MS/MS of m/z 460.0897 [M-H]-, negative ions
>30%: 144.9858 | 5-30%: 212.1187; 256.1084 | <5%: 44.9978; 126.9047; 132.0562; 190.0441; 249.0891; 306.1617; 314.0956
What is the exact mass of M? 461.0976. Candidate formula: C22H21ClFN3O3S. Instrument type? Orbitrap ID-X. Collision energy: NCE 60%.
